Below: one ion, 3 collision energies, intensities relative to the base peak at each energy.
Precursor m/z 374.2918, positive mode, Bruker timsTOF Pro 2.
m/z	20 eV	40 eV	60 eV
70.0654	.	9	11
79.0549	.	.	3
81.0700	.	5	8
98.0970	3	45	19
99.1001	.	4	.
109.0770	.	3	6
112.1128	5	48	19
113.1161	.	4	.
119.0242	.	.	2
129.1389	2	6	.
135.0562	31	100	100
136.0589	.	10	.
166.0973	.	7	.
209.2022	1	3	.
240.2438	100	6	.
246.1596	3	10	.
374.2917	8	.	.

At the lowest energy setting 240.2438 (C14H30N3+) is the base peak; at the highest, 135.0562 (C7H7N2O+) is.
{"adduct": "[M+H]+", "fragments": "240.2438 C14H30N3+; 135.0562 C7H7N2O+; 112.1128 C7H14N+; 98.0970 C6H12N+; 70.0654 C4H8N+", "formula": "C21H35N5O", "name": "3-methyl-3-{2-[methyl(1-methylpiperidin-4-yl)amino]cyclohexyl}-1-(2-methylpyridin-4-yl)urea", "smiles": "Cc1cc(NC(=O)N(C)C2CCCCC2N(C)C2CCN(C)CC2)ccn1"}
